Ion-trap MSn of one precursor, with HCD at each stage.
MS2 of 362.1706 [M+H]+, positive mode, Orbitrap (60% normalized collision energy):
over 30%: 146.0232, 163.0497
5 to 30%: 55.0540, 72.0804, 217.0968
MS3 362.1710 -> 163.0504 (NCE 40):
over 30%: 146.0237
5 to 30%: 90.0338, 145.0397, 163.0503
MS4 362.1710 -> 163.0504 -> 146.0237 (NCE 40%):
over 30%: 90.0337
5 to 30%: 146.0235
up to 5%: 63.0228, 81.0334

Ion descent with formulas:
C18H24N3O5+ -(C10H17NO3)-> C8H7N2O2+ -(H3N)-> C8H4NO2+
Formula	C18H23N3O5
Class	Organic acids and derivatives / Carboxylic acids and derivatives
Smiles	CC(C)C(NC(=O)C(C(C)C)n1c(=O)[nH]c2ccccc2c1=O)C(=O)O
